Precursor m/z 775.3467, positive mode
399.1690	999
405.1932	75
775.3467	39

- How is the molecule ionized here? [2M+Na]+
- Anyone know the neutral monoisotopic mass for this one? 376.1787
- Elemental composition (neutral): C23H24N2O3
- Fragmentation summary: 399.1690 C23H24N2NaO3+
- MS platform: Bruker timsTOF Pro 2
- CE: 20/40/60 eV combined
- Collision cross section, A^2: 264.2
